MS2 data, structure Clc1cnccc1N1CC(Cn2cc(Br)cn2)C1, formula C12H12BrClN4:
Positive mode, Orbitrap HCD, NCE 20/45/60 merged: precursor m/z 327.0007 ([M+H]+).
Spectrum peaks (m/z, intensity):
327.0011;100
141.0212;42
198.9865;27
158.9551;20
181.0527;9
145.0758;9
119.0602;8
129.0211;5
169.0526;4
146.0837;3
114.0103;3
93.0571;3
120.0680;3
166.0290;2
